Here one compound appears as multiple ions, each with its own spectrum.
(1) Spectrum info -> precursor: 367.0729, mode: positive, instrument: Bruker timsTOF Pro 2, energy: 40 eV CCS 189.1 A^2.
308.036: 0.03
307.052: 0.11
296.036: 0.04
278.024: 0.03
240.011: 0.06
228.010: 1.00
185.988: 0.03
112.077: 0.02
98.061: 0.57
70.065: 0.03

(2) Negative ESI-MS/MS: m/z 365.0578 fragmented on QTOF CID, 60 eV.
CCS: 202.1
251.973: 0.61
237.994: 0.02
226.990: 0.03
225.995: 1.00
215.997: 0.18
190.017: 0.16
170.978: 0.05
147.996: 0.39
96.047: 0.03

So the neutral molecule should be 366.0656 from 367.0729 as [M+H]+; 366.0651 from 365.0578 as [M-H]-.
1. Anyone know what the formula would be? C16H16Cl2N4O2
2. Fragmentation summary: from the [M+H]+ precursor, 307.052 C14H13Cl2N4+, 296.036 C13H12Cl2N3O+, 240.011 C10H8Cl2N3+, 228.010 C9H8Cl2N3+, 98.061 C5H8NO+
3. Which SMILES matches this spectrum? CC(=O)N1CCC(C(=O)Nc2cc(-c3cc(Cl)cc(Cl)c3)[nH]n2)C1
